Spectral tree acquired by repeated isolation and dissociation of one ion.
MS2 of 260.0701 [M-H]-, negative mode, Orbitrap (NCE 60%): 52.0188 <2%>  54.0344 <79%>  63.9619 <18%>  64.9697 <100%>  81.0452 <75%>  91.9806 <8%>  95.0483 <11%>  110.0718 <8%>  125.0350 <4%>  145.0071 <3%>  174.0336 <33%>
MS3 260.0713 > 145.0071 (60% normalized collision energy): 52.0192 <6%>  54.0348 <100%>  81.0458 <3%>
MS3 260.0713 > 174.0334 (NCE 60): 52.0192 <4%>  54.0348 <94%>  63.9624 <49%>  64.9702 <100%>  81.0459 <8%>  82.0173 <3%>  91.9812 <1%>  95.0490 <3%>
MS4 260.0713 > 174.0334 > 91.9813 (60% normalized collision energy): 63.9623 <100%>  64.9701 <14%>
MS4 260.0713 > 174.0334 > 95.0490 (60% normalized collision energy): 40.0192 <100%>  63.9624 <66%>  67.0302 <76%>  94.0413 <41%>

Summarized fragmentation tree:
C9H14N3O4S- -(C5H9NO2)-> C4H5N2O2S-
C9H14N3O4S- -(C4H6O2)-> C5H8N3O2S- -(C4H6N2)-> CH2NO2S-
{"formula": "C9H15N3O4S", "smiles": "CN(C(C)(C)C(=O)O)S(=O)(=O)c1ccnn1C"}
